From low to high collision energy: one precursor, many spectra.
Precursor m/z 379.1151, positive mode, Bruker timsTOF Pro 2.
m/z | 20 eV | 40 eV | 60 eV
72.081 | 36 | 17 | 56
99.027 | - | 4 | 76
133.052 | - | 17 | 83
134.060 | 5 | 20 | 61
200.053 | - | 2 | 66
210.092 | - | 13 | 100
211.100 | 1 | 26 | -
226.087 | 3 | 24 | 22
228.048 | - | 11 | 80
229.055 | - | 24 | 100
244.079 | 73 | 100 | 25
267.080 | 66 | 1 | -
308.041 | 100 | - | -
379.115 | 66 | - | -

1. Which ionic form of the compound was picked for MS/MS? [M+H]+
2. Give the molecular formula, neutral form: C18H22N2O3S2
3. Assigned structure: CCc1ccc(S(=O)(=O)Nc2cccc(C)c2C(=O)N2CCCC2)s1
